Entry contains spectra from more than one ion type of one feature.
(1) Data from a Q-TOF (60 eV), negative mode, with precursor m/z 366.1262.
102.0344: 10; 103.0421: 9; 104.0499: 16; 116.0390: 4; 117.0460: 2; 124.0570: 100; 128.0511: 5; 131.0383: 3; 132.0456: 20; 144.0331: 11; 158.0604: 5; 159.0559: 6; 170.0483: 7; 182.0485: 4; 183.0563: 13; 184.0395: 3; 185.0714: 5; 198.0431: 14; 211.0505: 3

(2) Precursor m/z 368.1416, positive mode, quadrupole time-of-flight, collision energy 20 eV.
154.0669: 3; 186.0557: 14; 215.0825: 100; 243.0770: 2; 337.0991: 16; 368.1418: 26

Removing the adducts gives 367.1335 from 366.1262 as [M-H]-, 367.1343 from 368.1416 as [M+H]+.
1. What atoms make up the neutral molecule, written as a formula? C20H18FN3O3
2. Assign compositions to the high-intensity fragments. from the [M+H]+ precursor, 337.0991 C19H14FN2O3+
3. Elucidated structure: Cc1ccc(F)c(NC(=O)C23CCC(=O)N2c2ccccc2C(=O)N3C)c1
